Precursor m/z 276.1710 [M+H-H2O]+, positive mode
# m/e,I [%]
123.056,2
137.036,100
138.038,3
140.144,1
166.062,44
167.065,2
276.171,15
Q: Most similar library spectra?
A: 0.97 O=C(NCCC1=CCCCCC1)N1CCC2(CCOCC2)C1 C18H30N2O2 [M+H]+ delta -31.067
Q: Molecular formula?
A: C15H23N3O3
Q: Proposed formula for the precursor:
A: C15H22N3O2+
Q: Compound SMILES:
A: CC(C)(CNC(=O)c1cc(C(N)=O)c[nH]1)C1(O)CCCC1
Q: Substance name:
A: N2-[2-(1-hydroxycyclopentyl)-2-methylpropyl]-1H-pyrrole-2,4-dicarboxamide
Q: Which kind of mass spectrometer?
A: Bruker timsTOF Pro 2
Q: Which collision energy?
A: 20 eV
Q: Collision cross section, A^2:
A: 169.3
